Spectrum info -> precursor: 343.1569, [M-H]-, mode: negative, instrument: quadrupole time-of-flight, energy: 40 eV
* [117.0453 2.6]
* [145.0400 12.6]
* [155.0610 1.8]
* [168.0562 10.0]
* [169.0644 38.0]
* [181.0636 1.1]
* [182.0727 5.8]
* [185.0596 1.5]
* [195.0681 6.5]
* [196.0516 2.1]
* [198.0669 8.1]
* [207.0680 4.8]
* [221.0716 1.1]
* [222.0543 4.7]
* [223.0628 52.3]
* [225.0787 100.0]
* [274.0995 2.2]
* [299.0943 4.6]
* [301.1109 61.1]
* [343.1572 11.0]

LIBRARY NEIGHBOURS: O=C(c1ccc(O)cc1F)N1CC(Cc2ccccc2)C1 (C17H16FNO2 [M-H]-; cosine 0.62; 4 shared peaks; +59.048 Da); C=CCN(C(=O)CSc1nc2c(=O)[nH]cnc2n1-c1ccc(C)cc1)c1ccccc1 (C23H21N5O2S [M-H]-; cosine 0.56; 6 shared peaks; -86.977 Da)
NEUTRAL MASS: 344.1637
CANDIDATE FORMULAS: C21H20N4O (+1.4 ppm), C11H21FN10S (-4.0 ppm), C18H26F2O2S (+5.9 ppm); 52 CHNOPSFCl formulas within 10 ppm
FORMULA: C21H20N4O
SMILES: O=C(c1cccc(Nc2cnccn2)c1)N1CC(C)C1c1ccccc1
